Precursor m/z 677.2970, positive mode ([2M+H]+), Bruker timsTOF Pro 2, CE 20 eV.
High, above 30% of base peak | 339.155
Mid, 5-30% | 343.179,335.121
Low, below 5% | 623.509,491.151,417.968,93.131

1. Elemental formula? C17H20F2N2O3
